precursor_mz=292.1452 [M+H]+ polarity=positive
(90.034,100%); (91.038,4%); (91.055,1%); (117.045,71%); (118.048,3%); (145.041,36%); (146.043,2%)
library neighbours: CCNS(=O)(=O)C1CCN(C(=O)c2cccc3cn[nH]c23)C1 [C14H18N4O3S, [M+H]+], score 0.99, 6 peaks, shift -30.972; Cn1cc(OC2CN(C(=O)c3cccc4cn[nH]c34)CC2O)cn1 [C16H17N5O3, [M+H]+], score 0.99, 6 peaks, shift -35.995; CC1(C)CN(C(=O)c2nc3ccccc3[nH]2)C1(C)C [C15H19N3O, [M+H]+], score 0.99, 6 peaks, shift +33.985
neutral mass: 291.1372
formula: C18H17N3O
smiles: O=C(c1cccc2cn[nH]c12)N1CC(Cc2ccccc2)C1
instrument: Bruker timsTOF Pro 2
collision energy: 60 eV
ccs: 168.3
